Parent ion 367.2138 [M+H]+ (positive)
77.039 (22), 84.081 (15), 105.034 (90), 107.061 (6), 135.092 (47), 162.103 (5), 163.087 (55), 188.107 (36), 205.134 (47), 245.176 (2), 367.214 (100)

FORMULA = C21H26N4O2
FRAGMENTS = 205.134 C12H17N2O+; 188.107 C12H14NO+; 163.087 C9H11N2O+; 135.092 C8H11N2+; 105.034 C7H5O+
SMILES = O=C(Cc1n[nH]c2c1CCCC2)NC1CCCN(C(=O)c2ccccc2)C1
INSTRUMENT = Bruker timsTOF Pro 2
COLLISION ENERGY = 20/40/60 eV combined
CCS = 192.4
